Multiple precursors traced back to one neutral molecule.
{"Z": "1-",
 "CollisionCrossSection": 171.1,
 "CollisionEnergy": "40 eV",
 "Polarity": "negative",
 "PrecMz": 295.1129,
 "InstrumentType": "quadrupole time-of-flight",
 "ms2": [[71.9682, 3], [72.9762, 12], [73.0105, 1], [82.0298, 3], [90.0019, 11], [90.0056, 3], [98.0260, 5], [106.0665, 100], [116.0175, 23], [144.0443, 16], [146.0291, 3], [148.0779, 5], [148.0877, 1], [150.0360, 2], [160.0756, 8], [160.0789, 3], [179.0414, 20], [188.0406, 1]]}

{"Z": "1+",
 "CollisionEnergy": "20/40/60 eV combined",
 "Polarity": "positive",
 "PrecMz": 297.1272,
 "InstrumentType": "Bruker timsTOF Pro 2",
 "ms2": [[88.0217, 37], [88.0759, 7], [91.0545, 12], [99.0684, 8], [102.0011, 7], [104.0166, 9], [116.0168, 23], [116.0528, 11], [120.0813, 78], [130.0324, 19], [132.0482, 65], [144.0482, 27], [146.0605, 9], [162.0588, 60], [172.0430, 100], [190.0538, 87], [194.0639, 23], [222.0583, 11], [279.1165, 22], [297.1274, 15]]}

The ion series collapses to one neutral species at 296.1202 from 295.1129 as [M-H]-, 296.1199 from 297.1272 as [M+H]+.
FORMULA	C14H20N2O3S
FRAGMENTS	from the [M+H]+ precursor, 190.0538 C7H12NO3S+, 172.0430 C7H10NO2S+, 162.0588 C6H12NO2S+, 132.0482 C5H10NOS+, 120.0813 C8H10N+
SMILES	Cc1ccc(NC(=O)CSCC(=O)NCCCO)cc1
